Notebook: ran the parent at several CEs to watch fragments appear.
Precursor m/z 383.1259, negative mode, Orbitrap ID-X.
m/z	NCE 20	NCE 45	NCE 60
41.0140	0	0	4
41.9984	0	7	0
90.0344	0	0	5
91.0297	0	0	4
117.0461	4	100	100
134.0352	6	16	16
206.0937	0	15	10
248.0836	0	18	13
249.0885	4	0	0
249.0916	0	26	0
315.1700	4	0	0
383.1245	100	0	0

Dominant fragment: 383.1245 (C21H15N6O2-) at low energy, 117.0461 (C7H5N2-) at high energy.
{"adduct": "[M-H]-", "fragments": "248.0836 C15H10N3O-, 117.0461 C7H5N2-", "formula": "C21H16N6O2", "smiles": "O=C(Nc1cccc(Cn2nc3ccccn3c2=O)c1)c1ccc2cncn2c1"}
